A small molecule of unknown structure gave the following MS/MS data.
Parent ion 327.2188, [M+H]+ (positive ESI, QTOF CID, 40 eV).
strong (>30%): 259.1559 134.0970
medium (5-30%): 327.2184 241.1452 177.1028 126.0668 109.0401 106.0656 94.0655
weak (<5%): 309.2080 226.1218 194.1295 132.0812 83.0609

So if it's [M+H]+, the molecule itself is 327.2188 - 1.0073 = 326.2115 Da.
Entry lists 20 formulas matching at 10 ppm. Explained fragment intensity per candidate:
C16H27FN4O2 -0.9 ppm, 81%
C19H26N4O +2.6 ppm, 100%
C16H30N4OS -7.7 ppm, 81%
Given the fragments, C19H26N4O is the most plausible formula (+2.6 ppm; RDBE 9).
Annotated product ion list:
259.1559 C14H19N4O+, loss of C5H8
134.0970 C9H12N+, loss of C10H15N3O
109.0401 C5H5N2O+, loss of C14H22N2
106.0656 C7H8N+, loss of C12H19N3O
94.0655 C6H8N+, loss of C13H19N3O
Suggested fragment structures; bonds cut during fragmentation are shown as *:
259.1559 *n1ncc(C(=O)NC(C)(C)c2ccc(C)nc2)c1C
134.0970 *C(C)(C)c1ccc(C)nc1
109.0401 *C(=O)c1cnn(*)c1C
94.0655 *c1ccc(C)nc1
This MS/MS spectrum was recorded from C1CCCC1n1ncc(C(=O)NC(C)(C)c2ccc(C)nc2)c1C, which has the formula C19H26N4O.
